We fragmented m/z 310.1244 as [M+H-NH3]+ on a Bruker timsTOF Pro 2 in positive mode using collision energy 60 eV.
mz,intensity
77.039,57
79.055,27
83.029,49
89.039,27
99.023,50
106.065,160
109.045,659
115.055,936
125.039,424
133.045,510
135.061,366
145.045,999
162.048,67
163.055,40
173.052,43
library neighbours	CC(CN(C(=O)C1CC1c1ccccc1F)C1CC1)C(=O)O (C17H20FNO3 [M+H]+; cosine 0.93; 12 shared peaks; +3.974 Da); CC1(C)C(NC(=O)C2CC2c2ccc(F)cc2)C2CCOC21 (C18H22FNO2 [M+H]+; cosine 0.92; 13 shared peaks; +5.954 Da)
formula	C19H19FN2O2
diagnostic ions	109.045 = fluorobenzyl; 77.039 = phenyl
smiles	NC(=O)CCN(C(=O)C1CC1c1cccc(F)c1)c1ccccc1
name	3-{1-[2-(3-fluorophenyl)cyclopropyl]-N-phenylformamido}propanamide
